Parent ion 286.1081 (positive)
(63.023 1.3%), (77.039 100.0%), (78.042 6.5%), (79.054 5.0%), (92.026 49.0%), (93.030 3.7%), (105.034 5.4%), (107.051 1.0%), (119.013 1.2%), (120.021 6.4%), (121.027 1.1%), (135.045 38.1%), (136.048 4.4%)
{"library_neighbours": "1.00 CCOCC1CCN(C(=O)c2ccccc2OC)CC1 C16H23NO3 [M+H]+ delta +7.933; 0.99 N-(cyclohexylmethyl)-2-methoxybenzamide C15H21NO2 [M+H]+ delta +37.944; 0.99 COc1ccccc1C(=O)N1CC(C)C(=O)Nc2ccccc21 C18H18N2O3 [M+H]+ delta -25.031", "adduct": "[M+H]+", "neutral_mass": "285.1001", "candidate_formulas": "C16H15NO4 (+2.5 ppm), C14H17F2NOS (+3.3 ppm), C11H15F4NO3 (+7.1 ppm), C11H24ClNOS2 (+7.2 ppm), C6H14ClF2N9 (-7.2 ppm); 31 CHNOPSFCl formulas within 10 ppm", "formula": "C16H15NO4", "smiles": "COC(=O)c1cccc(NC(=O)c2ccccc2OC)c1", "instrument": "Bruker timsTOF Pro 2", "collision_energy": "60 eV", "ccs": "167.9"}
